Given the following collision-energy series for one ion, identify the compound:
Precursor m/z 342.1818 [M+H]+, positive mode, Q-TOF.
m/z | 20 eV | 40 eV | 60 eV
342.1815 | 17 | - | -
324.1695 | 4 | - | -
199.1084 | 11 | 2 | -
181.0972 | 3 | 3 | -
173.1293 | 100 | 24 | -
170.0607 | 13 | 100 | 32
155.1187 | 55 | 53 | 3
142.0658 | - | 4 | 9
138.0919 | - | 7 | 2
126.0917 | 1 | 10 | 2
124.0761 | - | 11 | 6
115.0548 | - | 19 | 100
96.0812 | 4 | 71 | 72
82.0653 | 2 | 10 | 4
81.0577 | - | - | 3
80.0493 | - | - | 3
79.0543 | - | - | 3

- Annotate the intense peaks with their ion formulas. 199.1084 C9H15N2O3+, 173.1293 C8H17N2O2+, 170.0607 C11H8NO+, 155.1187 C8H15N2O+, 124.0761 C7H10NO+, 96.0812 C6H10N+
- Give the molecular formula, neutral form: C19H23N3O3
- SMILES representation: CNC(=O)CC1(O)CCCN(C(=O)c2ccc(-c3ccccc3)[nH]2)C1
- Molecule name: 2-[3-hydroxy-1-(5-phenyl-1H-pyrrole-2-carbonyl)piperidin-3-yl]-N-methylacetamide
